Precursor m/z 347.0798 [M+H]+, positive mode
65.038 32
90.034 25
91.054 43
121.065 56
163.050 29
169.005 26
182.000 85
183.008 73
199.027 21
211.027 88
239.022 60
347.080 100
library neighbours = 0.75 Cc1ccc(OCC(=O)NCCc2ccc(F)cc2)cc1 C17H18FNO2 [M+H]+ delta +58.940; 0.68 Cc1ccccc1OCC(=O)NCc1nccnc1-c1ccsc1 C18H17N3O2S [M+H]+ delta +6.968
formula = C17H15ClN2O4
diagnostic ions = 91.054 = benzyl/tropylium
smiles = Cc1ccc(OCC(=O)NN=Cc2cc3c(cc2Cl)OCO3)cc1
name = N'-[(6-chloro-1,3-benzodioxol-5-yl)methylene]-2-(4-methylphenoxy)acetohydrazide
instrument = Orbitrap ID-X, MSn scans merged into one pseudo-MS2
collision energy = NCE 20/30/40/60 merged
